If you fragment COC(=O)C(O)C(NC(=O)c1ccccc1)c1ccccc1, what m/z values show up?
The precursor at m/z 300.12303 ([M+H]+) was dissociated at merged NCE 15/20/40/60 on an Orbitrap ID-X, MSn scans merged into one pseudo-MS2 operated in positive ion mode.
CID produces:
44.01315:65[CH2NO+] 51.02298:68 65.03857:43 77.03855:52[C6H5+] 79.05417:53[C6H7+] 91.05413:100[C7H7+] 95.04911:49 105.03342:72[C7H5O+] 118.06506:6[C8H8N+] 119.04895:6[C8H7O+] 122.05987:95[C7H8NO+] 240.10226:9[C15H14NO2+]
